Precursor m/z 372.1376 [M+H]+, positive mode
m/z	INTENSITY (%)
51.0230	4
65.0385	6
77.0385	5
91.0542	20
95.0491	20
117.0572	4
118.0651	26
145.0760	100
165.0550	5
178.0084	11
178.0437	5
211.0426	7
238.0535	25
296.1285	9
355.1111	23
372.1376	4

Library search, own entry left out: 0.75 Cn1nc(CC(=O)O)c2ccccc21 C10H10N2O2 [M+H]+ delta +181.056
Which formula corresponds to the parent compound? C19H21N3O3S
Which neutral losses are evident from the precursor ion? H3N (ammonia) to 355.1111
Ring/double-bond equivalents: 11
What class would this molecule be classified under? Benzenoids > Phenol ethers > Anisoles
In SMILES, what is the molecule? c1ccccc1C1=NN(C(N)=S)C(c2cc(OC)c(OC)c(OC)c2)C1
Which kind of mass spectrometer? Orbitrap ID-X, MSn scans merged into one pseudo-MS2
Collision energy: stepped or merged NCE 20/30/40/60
